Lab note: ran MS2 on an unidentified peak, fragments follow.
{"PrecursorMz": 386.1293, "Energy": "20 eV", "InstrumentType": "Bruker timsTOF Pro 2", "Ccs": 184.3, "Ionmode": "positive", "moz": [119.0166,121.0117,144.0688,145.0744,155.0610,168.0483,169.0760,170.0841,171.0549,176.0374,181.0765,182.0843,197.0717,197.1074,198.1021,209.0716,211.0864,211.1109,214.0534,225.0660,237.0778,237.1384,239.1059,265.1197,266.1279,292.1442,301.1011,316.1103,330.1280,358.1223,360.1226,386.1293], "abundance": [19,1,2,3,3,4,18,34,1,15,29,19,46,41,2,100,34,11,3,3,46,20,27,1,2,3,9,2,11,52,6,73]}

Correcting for [M+H]+, the parent compound comes out at 386.1293 - 1.0073 = 385.1220 Da.
formula_candidates=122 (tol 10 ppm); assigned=C18H19N5O3S; error=+3.0 ppm; rdbe=12
Taking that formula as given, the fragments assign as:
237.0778 C13H9N4O+, loss of C5H11NO2S
176.0374 C6H10NO3S+, loss of C12H10N4
119.0166 C4H7O2S+, loss of C14H13N5O
Annotation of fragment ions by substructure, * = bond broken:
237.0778 *C(=O)c1nnn(-c2cccc3cccnc23)c1C
176.0374 *C(=O)N(C)C1CCS(=O)(=O)C1
119.0166 *C1CCS(=O)(=O)C1
Annotation: Cc1c(C(=O)N(C)C2CCS(=O)(=O)C2)nnn1-c1cccc2cccnc12, C18H19N5O3S
